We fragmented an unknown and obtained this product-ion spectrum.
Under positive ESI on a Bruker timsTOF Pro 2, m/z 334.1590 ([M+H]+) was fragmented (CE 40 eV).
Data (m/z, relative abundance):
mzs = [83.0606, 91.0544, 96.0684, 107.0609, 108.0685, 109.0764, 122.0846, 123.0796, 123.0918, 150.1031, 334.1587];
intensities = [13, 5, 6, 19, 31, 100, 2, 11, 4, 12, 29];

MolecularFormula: C17H23N3O2S. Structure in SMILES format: Cn1ccnc1C1CCN(S(=O)(=O)c2ccccc2C(C)C)C1.
